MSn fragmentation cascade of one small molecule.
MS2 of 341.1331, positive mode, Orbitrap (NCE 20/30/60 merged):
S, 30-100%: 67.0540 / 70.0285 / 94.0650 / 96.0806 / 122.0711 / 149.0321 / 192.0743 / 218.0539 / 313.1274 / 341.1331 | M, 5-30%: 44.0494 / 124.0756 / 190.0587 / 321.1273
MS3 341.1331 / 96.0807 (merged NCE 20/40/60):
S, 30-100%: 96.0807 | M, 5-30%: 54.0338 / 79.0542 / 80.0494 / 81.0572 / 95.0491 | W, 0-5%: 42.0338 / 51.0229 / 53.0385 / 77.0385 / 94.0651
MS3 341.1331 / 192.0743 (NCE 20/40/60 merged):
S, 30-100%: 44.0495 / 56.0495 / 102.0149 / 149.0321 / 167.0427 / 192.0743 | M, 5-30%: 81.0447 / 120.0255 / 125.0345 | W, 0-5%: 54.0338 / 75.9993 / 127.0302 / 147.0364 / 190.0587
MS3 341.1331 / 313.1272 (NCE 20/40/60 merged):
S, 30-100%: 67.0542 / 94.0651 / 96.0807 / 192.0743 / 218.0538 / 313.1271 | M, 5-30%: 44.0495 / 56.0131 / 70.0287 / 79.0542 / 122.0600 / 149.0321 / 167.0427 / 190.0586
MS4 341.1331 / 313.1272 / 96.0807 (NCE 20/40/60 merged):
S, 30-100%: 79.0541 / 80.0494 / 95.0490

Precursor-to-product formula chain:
C14H16F3N6O+, minus C8H6F3N5O gives C6H10N+
C14H16F3N6O+, minus C7H7N3O gives C7H9F3N3+
C14H16F3N6O+, minus N2 gives C14H16F3N4O+, minus C8H6F3N3O gives C6H10N+
Question: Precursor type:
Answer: [M+H]+
Question: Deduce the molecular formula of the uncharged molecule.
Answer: C14H15F3N6O
Question: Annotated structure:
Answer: O=C(C1CCc2n[nH]nc2C1)N1CCn2c(cnc2C(F)(F)F)C1
